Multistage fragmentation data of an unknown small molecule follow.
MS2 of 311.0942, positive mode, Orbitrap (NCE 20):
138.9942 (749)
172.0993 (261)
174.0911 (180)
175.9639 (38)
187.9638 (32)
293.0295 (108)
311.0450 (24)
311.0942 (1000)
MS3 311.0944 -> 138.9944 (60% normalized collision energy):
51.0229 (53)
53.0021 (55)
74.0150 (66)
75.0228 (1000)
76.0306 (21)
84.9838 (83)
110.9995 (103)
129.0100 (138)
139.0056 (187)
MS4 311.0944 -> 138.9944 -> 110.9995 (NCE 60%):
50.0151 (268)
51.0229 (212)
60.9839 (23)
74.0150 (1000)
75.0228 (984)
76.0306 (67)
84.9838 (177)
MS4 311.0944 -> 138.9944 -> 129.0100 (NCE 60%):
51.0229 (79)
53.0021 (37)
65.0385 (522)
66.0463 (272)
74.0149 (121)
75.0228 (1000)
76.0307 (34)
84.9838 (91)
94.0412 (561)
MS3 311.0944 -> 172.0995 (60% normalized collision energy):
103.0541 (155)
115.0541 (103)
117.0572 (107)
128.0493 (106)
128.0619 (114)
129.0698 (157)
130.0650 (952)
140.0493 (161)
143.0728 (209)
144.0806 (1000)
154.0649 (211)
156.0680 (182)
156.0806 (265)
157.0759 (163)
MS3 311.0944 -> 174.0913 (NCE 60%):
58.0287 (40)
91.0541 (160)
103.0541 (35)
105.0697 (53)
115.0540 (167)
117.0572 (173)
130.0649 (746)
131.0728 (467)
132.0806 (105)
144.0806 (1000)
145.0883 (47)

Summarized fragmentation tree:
C18H16ClN2O+ -(C11H12N2)-> C7H4ClO+ -(CO)-> C6H4Cl+
C18H16ClN2O+ -(C7H4ClO)-> C11H12N2+
C18H16ClN2O+ -(C7H4ClN)-> C11H12NO+
1. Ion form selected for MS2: [M+H-H2O]+
2. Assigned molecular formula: C18H17ClN2O2
3. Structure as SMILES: Cn1cc(C(O)CNC(=O)c2cccc(Cl)c2)c2ccccc21
